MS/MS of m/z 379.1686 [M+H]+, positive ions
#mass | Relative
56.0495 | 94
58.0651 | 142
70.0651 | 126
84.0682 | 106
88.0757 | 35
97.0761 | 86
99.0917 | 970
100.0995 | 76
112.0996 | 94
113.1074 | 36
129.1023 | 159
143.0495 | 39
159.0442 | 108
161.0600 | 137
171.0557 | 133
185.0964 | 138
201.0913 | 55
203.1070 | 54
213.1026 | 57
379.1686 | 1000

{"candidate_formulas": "C19H26N2O4S (0.0 ppm), C17H20F2N6O2 (-0.7 ppm), C14H29F2O7P (-1.5 ppm), C21H28Cl2N2 (-4.3 ppm); 53 CHNOPSFCl formulas within 5 ppm", "formula": "C19H26N2O4S", "smiles": "c1(S(=O)(=O)N2CCN(CCO)CC2)ccc2cc(OCCC)ccc2c1", "instrument": "Orbitrap ID-X", "collision_energy": "stepped or merged NCE 20/45/60"}
